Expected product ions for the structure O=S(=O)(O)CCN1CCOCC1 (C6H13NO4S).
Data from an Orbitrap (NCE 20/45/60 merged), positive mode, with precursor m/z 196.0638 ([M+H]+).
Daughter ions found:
strong (>30%): 100.0755 [C5H10NO+] 196.0640 [C6H14NO4S+]
medium (5-30%): 42.0338 [C2H4N+] 56.0494 [C3H6N+] 57.0572 [C3H7N+] 70.0649 [C4H8N+] 114.0912 [C6H12NO+]
weak (<5%): 45.0334 [C2H5O+] 72.0806 [C4H10N+] 84.0806 [C5H10N+] 86.0599 [C4H8NO+] 87.0677 [C4H9NO+] 108.0112 [C2H6NO2S+] 152.0375 [C4H10NO3S+]
